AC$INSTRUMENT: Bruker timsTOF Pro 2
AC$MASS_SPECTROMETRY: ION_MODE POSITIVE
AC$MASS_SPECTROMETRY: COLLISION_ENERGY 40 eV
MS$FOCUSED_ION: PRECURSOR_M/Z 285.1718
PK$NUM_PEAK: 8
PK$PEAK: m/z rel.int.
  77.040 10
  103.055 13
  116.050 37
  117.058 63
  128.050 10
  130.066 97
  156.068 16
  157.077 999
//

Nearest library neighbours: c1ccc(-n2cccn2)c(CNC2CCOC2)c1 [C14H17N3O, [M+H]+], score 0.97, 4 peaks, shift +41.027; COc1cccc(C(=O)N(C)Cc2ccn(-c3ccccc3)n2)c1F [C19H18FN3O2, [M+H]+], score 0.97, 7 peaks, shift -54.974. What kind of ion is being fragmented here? [M+H]+. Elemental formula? C16H20N4O. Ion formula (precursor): C16H21N4O+. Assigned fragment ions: 157.077 C10H9N2+. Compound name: 3-methyl-4-[(1-phenyl-1H-pyrazol-3-yl)methyl]-1,4-diazepan-2-one. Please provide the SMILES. CC1C(=O)NCCCN1Cc1ccn(-c2ccccc2)n1.
